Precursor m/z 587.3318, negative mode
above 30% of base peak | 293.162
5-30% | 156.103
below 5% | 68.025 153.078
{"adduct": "[2M-H]-", "formula": "C14H22N4O3", "name": "2-[4-(1H-1,2,4-triazol-1-yl)butanamido]cycloheptane-1-carboxylic acid", "smiles": "O=C(CCCn1cncn1)NC1CCCCCC1C(=O)O", "instrument": "Bruker timsTOF Pro 2", "collision_energy": "stepped 20/40/60 eV", "ccs": "241.9"}
